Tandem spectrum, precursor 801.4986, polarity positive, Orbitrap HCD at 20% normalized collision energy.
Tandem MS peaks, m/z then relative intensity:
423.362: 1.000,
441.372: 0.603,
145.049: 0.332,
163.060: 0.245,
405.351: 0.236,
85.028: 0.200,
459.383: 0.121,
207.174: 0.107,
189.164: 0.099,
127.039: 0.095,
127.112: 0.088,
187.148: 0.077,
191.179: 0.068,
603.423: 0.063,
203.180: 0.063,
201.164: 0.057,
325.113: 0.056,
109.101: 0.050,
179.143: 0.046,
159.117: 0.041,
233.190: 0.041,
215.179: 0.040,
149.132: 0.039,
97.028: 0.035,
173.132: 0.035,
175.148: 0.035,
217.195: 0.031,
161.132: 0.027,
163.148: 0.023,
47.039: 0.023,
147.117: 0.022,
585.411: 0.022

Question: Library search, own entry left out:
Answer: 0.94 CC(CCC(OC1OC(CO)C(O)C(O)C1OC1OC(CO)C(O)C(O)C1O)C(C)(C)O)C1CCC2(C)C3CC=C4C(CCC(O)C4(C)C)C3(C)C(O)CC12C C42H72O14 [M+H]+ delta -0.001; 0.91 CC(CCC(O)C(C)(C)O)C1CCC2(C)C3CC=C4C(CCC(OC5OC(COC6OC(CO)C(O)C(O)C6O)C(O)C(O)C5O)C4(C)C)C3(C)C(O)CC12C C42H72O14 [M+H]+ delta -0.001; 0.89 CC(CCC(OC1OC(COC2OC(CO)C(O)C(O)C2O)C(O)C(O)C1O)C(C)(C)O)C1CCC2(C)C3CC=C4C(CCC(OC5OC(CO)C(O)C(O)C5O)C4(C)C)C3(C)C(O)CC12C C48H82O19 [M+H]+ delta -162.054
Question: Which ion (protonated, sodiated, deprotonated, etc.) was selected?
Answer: [M+H]+
Question: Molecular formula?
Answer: C42H72O14
Question: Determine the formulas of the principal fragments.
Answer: 459.383 C30H51O3+, 441.372 C30H49O2+, 423.362 C30H47O+, 405.351 C30H45+, 207.174 C14H23O+, 163.060 C6H11O5+, 145.049 C6H9O4+, 85.028 C4H5O2+
Question: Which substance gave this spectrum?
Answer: Mogroside IIA1
Question: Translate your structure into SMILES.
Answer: CC(CCC(OC1OC(COC2OC(CO)C(O)C(O)C2O)C(O)C(O)C1O)C(C)(C)O)C1CCC2(C)C3CC=C4C(CCC(O)C4(C)C)C3(C)C(O)CC12C
